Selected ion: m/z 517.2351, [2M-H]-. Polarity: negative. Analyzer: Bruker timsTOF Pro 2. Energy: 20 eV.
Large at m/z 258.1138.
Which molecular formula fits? C15H17NO3
Which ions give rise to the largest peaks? 258.1138 C15H16NO3-
